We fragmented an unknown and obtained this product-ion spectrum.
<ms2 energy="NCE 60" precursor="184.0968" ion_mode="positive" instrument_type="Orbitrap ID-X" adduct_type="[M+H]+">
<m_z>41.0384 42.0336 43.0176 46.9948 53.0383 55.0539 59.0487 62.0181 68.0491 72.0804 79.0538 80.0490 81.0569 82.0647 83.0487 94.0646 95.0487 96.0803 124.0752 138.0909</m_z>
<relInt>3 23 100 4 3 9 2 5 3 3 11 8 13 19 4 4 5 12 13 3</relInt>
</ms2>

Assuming [M+H]+, what neutral mass results? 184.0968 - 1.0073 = 183.0895 Da.
Only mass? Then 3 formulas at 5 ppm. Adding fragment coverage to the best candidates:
C9H13NO3 -0.1 ppm, 97%
C7H15F2NS +1.1 ppm, 19%
C4H14ClN5O +4.6 ppm, 2%
The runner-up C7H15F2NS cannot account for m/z 43.0176, which C9H13NO3 explains as C2H3O+.
Top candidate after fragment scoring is C9H13NO3 at -0.1 ppm with RDBE 4.
Annotated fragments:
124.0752 C7H10NO+, loss of C2H4O2
96.0803 C6H10N+, loss of C3H4O3
94.0646 C6H8N+, loss of C3H6O3
80.0490 C5H6N+, loss of C4H8O3
55.0539 C4H7+, loss of C5H7NO3
53.0383 C4H5+, loss of C5H9NO3
43.0176 C2H3O+, loss of C7H11NO2
Our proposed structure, o1nc(C)c(C(C)(C)C(=O)O)c1C, matches the formula C9H13NO3.
